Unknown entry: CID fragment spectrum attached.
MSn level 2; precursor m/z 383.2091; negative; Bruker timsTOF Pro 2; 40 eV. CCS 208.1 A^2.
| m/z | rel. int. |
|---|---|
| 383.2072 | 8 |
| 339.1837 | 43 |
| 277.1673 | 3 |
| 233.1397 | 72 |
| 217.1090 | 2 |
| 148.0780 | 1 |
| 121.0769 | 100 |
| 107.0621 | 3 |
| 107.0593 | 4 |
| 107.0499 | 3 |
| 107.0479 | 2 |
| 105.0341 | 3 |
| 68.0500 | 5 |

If [M-H]- is correct, the neutral compound is 383.2091 + 1.0073 = 384.2164 Da.
Taking C21H28N4O3 from the 59 candidates at 10 ppm (+0.6 ppm error, RDBE 10).
Fragment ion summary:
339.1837 C19H23N4O2-, loss of C2H4O
277.1673 C14H21N4O2-, loss of C7H6O
233.1397 C12H17N4O-, loss of C9H10O2
121.0769 C7H9N2-, loss of C14H18N2O3
107.0499 C7H7O-, loss of C14H20N4O2
68.0500 C4H6N-, loss of C17H21N3O3
Putative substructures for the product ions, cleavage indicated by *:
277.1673 *CN1CCN(C(=O)c2n[nH]c3c2CC(C)OC3C)CC1
107.0499 *c1ccccc1OC
Best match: O(C)c1ccccc1CN1CCN(C(=O)c2n[nH]c3c2CC(C)OC3C)CC1 [C21H28N4O3]
Some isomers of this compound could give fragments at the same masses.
